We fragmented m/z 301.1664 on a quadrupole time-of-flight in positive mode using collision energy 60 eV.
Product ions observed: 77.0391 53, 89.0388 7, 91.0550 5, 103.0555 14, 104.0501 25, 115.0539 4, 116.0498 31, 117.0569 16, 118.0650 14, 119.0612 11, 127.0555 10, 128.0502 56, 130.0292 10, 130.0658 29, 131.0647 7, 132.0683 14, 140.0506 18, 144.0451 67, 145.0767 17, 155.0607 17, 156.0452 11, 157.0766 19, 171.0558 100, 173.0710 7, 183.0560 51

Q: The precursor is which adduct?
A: [M+H]+
Q: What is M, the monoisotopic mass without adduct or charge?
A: 300.1586
Q: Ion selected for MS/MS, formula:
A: C16H21N4O2+
Q: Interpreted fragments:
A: 183.0560 C11H7N2O+, 171.0558 C10H7N2O+, 157.0766 C10H9N2+, 155.0607 C10H7N2+, 145.0767 C9H9N2+, 140.0506 C10H6N+, 128.0502 C9H6N+, 77.0391 C6H5+
Q: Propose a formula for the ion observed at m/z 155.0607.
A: C10H7N2+
Q: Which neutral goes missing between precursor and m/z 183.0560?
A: C5H14N2O
Q: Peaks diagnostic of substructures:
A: 77.0391 = phenyl
Q: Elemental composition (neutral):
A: C16H20N4O2
Q: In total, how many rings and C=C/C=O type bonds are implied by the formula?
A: 9
Q: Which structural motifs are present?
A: amide; benzene ring; pyrazole
Q: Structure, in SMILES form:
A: CC(C)(C)NC(=O)Cn1cc(C(N)=O)c(-c2ccccc2)n1
